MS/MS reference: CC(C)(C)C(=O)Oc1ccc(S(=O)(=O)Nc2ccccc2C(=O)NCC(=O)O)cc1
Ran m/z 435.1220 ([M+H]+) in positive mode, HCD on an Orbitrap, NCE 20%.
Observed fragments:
strong (>30%): 57.0698 360.0911
medium (5-30%): 119.0855 120.0444 120.0892 149.0710 177.0662 194.0686 276.0337 296.9972
